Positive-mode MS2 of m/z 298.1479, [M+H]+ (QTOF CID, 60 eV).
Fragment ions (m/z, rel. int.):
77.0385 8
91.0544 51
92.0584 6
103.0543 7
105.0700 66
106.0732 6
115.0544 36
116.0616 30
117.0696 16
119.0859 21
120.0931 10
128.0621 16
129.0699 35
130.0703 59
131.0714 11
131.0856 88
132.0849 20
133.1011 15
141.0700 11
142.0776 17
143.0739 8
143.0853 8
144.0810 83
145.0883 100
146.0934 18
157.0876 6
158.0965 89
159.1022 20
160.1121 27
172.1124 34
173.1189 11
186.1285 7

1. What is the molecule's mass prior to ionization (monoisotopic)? 297.1399
2. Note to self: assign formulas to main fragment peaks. 158.0965 C11H12N+, 145.0883 C10H11N+, 131.0856 C10H11+
3. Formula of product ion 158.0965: C11H12N+
4. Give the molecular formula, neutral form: C15H23NO3S
5. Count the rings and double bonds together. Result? 5
6. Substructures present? tertiary amine; benzene ring; morpholine
7. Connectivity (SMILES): Cc1ccc(C2CN(CCS(C)(=O)=O)CCO2)c(C)c1
8. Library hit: 2-(2,4-dimethylphenyl)-4-(2-methanesulfonylethyl)morpholine
